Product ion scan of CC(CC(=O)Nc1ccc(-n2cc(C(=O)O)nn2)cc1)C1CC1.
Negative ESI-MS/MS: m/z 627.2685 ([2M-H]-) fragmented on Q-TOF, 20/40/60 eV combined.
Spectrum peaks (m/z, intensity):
(241.136 100)
(313.131 79) C16H17N4O3-
(269.141 53) C15H17N4O-
(201.118 13)
(217.137 3)
(130.050 2)
CCS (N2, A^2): 267.0
